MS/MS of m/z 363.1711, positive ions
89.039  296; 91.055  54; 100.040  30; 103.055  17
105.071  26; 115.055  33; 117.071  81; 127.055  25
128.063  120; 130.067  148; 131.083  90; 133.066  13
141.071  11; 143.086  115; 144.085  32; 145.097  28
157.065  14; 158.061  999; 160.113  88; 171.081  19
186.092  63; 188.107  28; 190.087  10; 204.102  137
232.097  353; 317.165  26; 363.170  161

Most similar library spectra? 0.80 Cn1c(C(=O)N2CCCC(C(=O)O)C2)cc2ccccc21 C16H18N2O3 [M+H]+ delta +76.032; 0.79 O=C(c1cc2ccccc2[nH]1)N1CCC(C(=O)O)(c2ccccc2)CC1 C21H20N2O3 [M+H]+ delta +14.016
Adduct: [M+H]+
Calc. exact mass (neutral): 362.1630
Possible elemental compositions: C22H22N2O3 (+2.2 ppm), C12H20F6N6 (-4.3 ppm), C17H28FO5P (-5.6 ppm), C14H29F2O6P (-8.7 ppm), C15H29ClF2O5 (-9.2 ppm); 75 CHNOPSFCl formulas within 10 ppm
Top-ranked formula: C22H22N2O3
Main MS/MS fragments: 232.097 C13H14NO3+, 158.061 C10H8NO+, 89.039 C7H5+
What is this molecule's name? 1-(1-methyl-1H-indole-2-carbonyl)-4-phenylpiperidine-4-carboxylic acid
Write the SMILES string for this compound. Cn1c(C(=O)N2CCC(C(=O)O)(c3ccccc3)CC2)cc2ccccc21
Instrument: Bruker timsTOF Pro 2
Which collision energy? 20/40/60 eV combined
Collision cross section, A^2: 191.2
